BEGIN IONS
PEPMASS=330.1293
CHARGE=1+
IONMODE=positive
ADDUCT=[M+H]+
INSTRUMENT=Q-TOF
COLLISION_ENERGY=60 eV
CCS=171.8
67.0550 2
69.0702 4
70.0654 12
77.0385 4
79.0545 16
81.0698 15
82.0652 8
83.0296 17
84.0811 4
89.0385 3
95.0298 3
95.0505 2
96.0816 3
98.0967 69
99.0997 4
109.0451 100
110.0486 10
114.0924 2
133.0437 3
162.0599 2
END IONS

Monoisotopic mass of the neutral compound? 329.1209. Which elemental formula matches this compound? C14H20FN3O3S. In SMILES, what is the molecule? NS(=O)(=O)CC1CCN(C(=O)NCc2cccc(F)c2)CC1.
